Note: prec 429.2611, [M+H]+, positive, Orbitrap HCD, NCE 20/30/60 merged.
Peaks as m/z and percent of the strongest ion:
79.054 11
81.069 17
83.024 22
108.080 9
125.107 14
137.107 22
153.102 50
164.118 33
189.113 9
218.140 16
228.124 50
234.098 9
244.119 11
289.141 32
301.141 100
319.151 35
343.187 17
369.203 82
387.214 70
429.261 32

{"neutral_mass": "428.2536", "formula": "C22H32N6O3", "rdbe": "10", "smiles": "CC(C)n1c(-n2nc(CC)cc2CC)nc2c1c(=O)n(CC(=O)C(C)(C)C)c(=O)n2C"}
